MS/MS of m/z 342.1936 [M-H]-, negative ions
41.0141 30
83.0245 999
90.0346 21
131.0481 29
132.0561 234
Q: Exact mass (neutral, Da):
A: 343.2008
Q: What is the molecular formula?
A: C18H25N5O2
Q: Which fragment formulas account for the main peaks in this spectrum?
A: 132.0561 C7H6N3-; 83.0245 C3H3N2O-
Q: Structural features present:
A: tertiary amine; urea; benzene ring; piperidine
Q: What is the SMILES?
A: Cc1nc(-c2cccc(NC(=O)NCCC3CCN(C)CC3)c2)no1
Q: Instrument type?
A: Orbitrap ID-X
Q: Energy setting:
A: 60% (normalized)
